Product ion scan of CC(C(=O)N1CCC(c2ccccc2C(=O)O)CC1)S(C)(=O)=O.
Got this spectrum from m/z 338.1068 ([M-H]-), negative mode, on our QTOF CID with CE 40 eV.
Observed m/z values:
63.963:19[O2S-] 78.987:100[CH3O2S-] 91.994:20[C2H4O2S-] 107.018:85[C3H7O2S-] 160.112:15[C11H14N-] 202.124:59[C13H16NO-] 204.103:16[C12H14NO2-] 294.118:13[C15H20NO3S-]
CCS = 180.8
